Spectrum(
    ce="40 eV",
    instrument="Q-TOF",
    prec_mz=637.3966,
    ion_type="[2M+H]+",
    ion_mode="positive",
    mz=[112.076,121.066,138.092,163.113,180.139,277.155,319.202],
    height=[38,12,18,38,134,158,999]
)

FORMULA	C18H26N2O3
GROUPS	amide; lactam; benzene ring
SMILES	CCCOc1cccc(CCNC(=O)C2CC(C)CC(=O)N2)c1
